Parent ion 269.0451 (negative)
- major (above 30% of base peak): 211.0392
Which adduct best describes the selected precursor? [M-H]-. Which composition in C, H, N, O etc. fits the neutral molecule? C15H10O5. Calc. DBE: 11. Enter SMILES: O=C(O)COc1ccc2c(=O)c3ccccc3oc2c1. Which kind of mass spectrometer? Orbitrap ID-X. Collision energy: NCE 15.
